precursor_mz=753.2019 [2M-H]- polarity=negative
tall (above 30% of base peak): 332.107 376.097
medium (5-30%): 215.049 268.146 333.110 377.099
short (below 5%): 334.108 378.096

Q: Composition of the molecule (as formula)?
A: C17H19N3O5S
Q: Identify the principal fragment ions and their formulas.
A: 332.107 C16H18N3O3S-, 215.049 C8H11N2O3S-
Q: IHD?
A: 10
Q: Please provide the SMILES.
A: O=C(O)c1cccc2c1N(S(=O)(=O)c1cnn(C3CCOCC3)c1)CC2
Q: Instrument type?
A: Bruker timsTOF Pro 2
Q: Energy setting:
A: 40 eV
Q: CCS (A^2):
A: 256.1
